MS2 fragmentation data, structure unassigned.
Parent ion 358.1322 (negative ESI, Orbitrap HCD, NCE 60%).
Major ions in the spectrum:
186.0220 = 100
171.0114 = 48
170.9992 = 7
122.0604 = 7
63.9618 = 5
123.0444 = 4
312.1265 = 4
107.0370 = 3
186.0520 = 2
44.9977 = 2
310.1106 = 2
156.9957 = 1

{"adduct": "[M+HCOO]-", "neutral_mass": "313.1348", "precursor_ion": "C16H24NO6S-", "fragments": "312.1265 C15H22NO4S-, 186.0220 C7H8NO3S-, 171.0114 C7H7O3S-, 170.9992 C6H5NO3S-, 63.9618 O2S-", "neutral_losses": "CH2O2 (formic acid from the adduct) to 312.1265", "formula": "C15H23NO4S", "rdbe": "5", "groups": "alcohol, methoxy, sulfonamide, benzene ring", "smiles": "COc1cccc(S(=O)(=O)NCC(O)C2CCCCC2)c1"}
